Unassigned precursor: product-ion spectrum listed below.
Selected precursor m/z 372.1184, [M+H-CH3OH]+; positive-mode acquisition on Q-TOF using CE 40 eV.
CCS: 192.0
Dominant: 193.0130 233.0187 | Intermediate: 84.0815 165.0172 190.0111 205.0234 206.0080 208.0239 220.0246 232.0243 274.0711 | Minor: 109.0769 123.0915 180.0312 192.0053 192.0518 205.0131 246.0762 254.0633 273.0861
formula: C20H22FN3O3S
name: 2-(5-ethyl-1,2,4-oxadiazol-3-yl)-1-[4-fluoro-3-(methoxymethyl)-1-benzothiophene-2-carbonyl]piperidine
smiles: CCc1nc(C2CCCCN2C(=O)c2sc3cccc(F)c3c2COC)no1
